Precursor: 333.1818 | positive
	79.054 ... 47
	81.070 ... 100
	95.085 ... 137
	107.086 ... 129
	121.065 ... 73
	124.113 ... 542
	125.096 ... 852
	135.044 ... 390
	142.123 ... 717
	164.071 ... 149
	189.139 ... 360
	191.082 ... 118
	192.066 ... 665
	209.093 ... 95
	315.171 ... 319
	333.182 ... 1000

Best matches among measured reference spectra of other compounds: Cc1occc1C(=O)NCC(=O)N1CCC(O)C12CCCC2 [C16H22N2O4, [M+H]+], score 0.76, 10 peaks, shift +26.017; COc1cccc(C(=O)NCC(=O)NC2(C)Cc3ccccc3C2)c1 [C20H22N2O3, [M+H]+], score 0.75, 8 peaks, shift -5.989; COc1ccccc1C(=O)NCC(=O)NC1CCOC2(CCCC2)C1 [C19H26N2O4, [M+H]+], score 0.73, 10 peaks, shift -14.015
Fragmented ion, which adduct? [M+H]+
neutral_monoisotopic_mass: 332.1736
What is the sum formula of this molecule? C18H24N2O4
Which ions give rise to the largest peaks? 192.066 C10H10NO3+; 142.123 C8H16NO+; 135.044 C8H7O2+; 125.096 C8H13O+; 124.113 C8H14N+
Informative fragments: 135.044 = methylenedioxybenzyl or methoxybenzoyl
Best-matching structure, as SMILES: COc1cccc(C(=O)NCC(=O)NC2(C)CCOC2C2CC2)c1
MS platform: Bruker timsTOF Pro 2
Which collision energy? 20 eV
CCS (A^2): 182.2
